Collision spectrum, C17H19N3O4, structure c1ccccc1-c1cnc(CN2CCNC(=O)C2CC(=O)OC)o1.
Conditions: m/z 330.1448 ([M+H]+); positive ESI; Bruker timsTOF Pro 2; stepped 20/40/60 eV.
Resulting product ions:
**STRONG (>30%)** 158.061	103.055
**MEDIUM (5-30%)** 105.034	256.109	77.039	125.072	298.119
**WEAK (<5%)** 330.146	270.124	185.093	157.098
